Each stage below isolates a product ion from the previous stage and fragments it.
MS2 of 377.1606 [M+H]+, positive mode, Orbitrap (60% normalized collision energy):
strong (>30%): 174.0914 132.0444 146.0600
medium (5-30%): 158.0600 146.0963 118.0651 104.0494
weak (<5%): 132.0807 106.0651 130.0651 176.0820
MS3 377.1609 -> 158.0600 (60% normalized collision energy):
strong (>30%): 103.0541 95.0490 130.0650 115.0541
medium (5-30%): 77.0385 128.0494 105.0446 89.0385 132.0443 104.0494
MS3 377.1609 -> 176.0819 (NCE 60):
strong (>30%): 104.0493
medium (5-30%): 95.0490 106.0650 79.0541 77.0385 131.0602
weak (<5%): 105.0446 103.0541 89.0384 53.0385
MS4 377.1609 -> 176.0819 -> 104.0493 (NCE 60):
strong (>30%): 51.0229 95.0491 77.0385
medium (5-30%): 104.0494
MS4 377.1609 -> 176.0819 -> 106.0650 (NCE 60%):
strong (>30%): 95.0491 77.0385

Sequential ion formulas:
C21H21N4O3+ -(C11H13N3O2)-> C10H8NO+
C21H21N4O3+ -(C12H11NO2)-> C9H10N3O+ -(C2H4N2O)-> C7H6N+
C21H21N4O3+ -(C12H11NO2)-> C9H10N3O+ -(C2H2N2O)-> C7H8N+
- Empirical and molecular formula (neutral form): C21H20N4O3
- Putative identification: 3-(2-oxo-1,2,3,4-tetrahydroquinolin-3-yl)-N-(3-oxo-5-phenyl-2,3-dihydro-1H-pyrazol-4-yl)propanamide
- Structure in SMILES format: c1ccc2c(c1)NC(=O)C(CCC(=O)Nc1c(-c3ccccc3)[nH][nH]c1=O)C2
